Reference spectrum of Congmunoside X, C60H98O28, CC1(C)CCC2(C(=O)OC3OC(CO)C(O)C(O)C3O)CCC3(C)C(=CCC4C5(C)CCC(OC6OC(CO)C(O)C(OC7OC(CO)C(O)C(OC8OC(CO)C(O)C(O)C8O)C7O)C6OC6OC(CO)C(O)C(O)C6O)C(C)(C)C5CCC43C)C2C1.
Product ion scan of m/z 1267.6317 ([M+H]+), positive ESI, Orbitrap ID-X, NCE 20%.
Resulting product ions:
m/z (Th)	norm. int.
85.028	40
97.028	8
127.038	22
145.049	100
163.060	50
289.092	9
325.113	91
439.356	6
